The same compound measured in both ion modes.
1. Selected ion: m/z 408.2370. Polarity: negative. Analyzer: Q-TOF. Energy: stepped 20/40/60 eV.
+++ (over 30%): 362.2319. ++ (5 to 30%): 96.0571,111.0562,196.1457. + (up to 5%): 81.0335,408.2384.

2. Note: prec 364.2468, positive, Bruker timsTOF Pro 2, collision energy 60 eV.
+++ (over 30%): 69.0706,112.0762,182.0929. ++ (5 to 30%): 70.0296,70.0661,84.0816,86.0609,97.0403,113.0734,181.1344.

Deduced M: 363.2388 from 408.2370 as [M+HCOO]-; 363.2395 from 364.2468 as [M+H]+.
Predicted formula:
C17H29N7O2
Major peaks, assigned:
from the [M+HCOO]- precursor, 362.2319 C17H28N7O2-, 196.1457 C10H18N3O-, 111.0562 C5H7N2O-, 96.0571 C4H6N3-
Structure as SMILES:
CCc1nncn1CCNC(=O)N1CCN(C(=O)N2CCCCC2)CC1
